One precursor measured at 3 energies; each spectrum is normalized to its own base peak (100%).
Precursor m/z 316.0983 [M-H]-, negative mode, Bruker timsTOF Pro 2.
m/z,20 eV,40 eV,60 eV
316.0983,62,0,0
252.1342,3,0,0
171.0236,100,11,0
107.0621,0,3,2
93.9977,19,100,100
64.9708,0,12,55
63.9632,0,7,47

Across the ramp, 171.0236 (C6H7N2O2S-) is the base peak at the low end and 93.9977 (CH4NO2S-) at the high end.
FORMULA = C12H19N3O5S
SMILES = CNS(=O)(=O)c1ccc(C(=O)NC(C)C(OC)OC)cn1
